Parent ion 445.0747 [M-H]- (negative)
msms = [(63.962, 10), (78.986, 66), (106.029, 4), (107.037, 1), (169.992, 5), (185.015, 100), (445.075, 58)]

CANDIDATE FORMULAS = C17H22N2O8S2 (+0.5 ppm), C21H15ClN8S (-2.1 ppm), C19H24Cl2N2O4S (-3.2 ppm), C15H19ClF4N4O3S (+3.9 ppm); 191 CHNOPSFCl formulas within 5 ppm
FORMULA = C19H24Cl2N2O4S
FRAGMENTS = 169.992 C6H4NO3S-; 78.986 CH3O2S-; 63.962 O2S-
CLASS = Benzene and substituted derivatives / Sulfanilides
SMILES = c1c(CCN(C)CC(O)COc2ccc(NS(C)(=O)=O)cc2)ccc(Cl)c1Cl
INSTRUMENT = Orbitrap ID-X
COLLISION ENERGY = stepped or merged NCE 20/30/60
